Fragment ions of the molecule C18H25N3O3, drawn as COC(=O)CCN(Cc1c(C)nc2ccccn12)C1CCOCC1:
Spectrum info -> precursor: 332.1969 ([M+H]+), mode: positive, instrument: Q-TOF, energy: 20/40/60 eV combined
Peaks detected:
strong (>30%): 332.198 [C18H26N3O3+] 133.076 [C8H9N2+] 156.102 [C8H14NO2+] 145.077 [C9H9N2+]
medium (5-30%): 200.129 [C10H18NO3+] 83.049 [C5H7O+]
weak (<5%): 78.034 [C5H4N+] 87.044 [C4H7O2+] 96.081 [C6H10N+] 130.087 [C6H12NO2+] 114.092 [C6H12NO+]
